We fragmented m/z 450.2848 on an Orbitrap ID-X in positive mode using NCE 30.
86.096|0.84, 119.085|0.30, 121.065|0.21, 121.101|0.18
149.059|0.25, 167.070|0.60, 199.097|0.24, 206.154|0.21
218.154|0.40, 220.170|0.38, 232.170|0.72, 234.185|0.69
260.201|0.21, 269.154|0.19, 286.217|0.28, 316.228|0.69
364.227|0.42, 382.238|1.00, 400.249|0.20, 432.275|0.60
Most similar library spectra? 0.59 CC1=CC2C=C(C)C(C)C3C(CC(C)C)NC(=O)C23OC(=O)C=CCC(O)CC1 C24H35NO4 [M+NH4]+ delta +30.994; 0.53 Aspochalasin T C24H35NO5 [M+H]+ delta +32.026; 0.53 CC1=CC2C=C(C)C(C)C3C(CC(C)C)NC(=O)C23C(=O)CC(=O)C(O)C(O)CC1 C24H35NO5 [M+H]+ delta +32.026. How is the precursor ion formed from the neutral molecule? [M+H]+. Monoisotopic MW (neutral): 449.2777. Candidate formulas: C15H37F2N7O6 (+0.4 ppm), C25H39NO6 (-0.5 ppm), C21H35F4N5O (-0.6 ppm), C20H40ClF4N3O (-4.6 ppm); 26 CHNOPSFCl formulas within 5 ppm. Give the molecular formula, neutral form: C25H39NO6. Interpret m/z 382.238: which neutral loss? CH8O3. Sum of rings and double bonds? 7. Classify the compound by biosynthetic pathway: Alkaloids > Pseudoalkaloids. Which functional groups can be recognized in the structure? ester, lactam, alcohol, methoxy. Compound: Amiaspochalasin I. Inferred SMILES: COC(=O)C=CC(O)C(O)CCC(C)=CC1C=C(C)C(C)C2C(CC(C)C)NC(=O)C12O.
